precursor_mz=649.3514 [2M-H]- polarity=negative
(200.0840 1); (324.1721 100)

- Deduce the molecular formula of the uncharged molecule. C19H23N3O2
- Contained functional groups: amide; benzene ring; pyrimidine
- SMILES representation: Cc1cc(=O)[nH]c(-c2ccc(NC(=O)CCC3CCCC3)cc2)n1
- What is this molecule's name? 3-cyclopentyl-N-[4-(4-methyl-6-oxo-1,6-dihydropyrimidin-2-yl)phenyl]propanamide
- Instrument: Bruker timsTOF Pro 2
- Collision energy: stepped 20/40/60 eV
- Collision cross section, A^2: 271.6
